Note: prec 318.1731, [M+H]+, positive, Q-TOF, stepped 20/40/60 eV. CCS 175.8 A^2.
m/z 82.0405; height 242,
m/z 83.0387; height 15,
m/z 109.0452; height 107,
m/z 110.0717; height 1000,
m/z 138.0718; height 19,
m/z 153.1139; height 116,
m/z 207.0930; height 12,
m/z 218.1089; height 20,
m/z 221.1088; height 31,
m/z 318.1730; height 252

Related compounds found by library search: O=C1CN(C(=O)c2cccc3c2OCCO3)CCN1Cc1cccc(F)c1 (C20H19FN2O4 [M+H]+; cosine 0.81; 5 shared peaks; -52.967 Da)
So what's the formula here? C16H20FN5O
What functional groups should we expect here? lactam; secondary amine; benzene ring; aryl fluoride
Structure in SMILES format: CCn1ncc(CNC2CCN(Cc3ccc(F)cc3)C2=O)n1
